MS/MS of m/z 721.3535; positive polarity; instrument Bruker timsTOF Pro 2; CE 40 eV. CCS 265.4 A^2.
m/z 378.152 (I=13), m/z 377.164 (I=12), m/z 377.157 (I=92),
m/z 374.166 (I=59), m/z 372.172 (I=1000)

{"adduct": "[2M+Na]+", "formula": "C18H27N3O2S", "precursor_ion": "C36H54N6NaO4S2+"}
